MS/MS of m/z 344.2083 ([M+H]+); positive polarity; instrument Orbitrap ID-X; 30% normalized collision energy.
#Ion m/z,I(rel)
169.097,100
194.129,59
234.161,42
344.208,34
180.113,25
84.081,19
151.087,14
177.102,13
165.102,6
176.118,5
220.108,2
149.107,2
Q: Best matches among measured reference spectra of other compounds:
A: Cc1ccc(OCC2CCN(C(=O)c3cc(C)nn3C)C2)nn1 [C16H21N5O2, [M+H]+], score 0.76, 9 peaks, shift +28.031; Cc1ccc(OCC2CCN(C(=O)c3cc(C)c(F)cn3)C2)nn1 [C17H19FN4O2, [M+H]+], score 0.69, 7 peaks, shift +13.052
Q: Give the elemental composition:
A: C18H25N5O2
Q: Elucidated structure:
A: Cc1ccc(OCC2CCN(C(=O)c3cc(C(C)(C)C)[nH]n3)C2)nn1
